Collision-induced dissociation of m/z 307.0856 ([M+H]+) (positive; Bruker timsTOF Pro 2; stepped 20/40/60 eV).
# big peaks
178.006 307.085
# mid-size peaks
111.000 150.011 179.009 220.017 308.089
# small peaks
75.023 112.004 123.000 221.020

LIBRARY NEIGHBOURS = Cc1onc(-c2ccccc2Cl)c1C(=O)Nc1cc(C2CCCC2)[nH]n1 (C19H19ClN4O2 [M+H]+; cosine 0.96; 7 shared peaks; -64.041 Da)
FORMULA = C15H15ClN2O3
FRAGMENTS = 220.017 C11H7ClNO2+, 178.006 C9H5ClNO+, 150.011 C8H5ClN+, 111.000 C6H4Cl+
GROUPS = amide, alcohol, benzene ring, aryl chloride
SMILES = Cc1onc(-c2cccc(Cl)c2)c1C(=O)N1CC(C)(O)C1
